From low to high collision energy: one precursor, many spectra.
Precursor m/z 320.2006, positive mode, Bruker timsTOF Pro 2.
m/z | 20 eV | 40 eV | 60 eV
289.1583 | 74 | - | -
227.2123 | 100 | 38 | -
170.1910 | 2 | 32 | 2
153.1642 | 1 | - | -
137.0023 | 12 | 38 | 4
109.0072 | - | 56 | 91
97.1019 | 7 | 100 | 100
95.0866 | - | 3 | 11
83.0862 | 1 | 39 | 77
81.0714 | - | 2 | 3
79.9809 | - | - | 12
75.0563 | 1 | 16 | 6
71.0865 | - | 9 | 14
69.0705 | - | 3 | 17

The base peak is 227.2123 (C13H27N2O+) when the collision energy is low and 97.1019 (C7H13+) when it is high.
- What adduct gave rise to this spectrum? [M+H]+
- Determine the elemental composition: C14H29N3O3S
- Compound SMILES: CCC(C)(C)C1CCC(NC(=O)CNS(=O)(=O)NC)CC1
